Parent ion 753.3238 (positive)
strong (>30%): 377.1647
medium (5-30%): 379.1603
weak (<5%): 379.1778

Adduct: [2M+H]+
Formula: C18H24N4O3S
Instrument: Bruker timsTOF Pro 2
Collision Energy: 20 eV
Ccs: 255.6
